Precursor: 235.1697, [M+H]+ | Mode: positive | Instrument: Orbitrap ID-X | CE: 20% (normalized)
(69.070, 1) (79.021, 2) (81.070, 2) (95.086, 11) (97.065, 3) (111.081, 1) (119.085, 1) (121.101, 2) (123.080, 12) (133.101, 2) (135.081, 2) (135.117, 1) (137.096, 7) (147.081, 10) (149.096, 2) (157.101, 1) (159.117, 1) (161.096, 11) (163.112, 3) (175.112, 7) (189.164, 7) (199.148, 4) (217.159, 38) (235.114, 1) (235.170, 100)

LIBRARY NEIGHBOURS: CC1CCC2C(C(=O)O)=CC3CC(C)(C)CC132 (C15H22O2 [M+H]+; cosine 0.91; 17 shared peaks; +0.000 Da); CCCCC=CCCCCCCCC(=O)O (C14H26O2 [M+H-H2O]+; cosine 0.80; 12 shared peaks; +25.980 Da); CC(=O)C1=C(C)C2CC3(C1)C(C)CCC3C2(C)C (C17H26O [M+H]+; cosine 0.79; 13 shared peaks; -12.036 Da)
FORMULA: C15H22O2
PRECURSOR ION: C15H23O2+
FRAGMENTS: 217.159 C15H21O+, 189.164 C14H21+, 175.112 C12H15O+, 161.096 C11H13O+, 147.081 C10H11O+, 137.096 C9H13O+, 123.080 C8H11O+, 95.086 C7H11+
NEUTRAL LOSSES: H2O (water) to 217.159
NP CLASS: Terpenoids / Sesquiterpenoids
NAME: Isopetasol
SMILES: CC(C)=C1CC2(C)C(=CC1=O)CCC(O)C2C
MAIN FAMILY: Asteraceae
